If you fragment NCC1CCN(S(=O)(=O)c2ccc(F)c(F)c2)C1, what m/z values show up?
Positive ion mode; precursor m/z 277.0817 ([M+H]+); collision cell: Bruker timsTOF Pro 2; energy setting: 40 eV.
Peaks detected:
82.066 8 C5H8N+
83.073 7 C5H9N+
113.020 100 C6H3F2+
131.031 3
141.026 29
176.982 43 C6H3F2O2S+
260.057 2 C11H12F2NO2S+
